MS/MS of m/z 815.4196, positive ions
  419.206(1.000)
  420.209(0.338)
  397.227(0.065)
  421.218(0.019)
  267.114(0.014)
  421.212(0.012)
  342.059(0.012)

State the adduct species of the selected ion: [2M+Na]+. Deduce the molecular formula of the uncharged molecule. C22H28N4O3. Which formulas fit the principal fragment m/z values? 419.206 C22H28N4NaO3+. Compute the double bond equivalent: 11. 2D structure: CN(CC1COc2ccccc2O1)C(=O)NC1CCN(Cc2ccncc2)CC1. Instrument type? Bruker timsTOF Pro 2. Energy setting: 40 eV. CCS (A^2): 279.4.
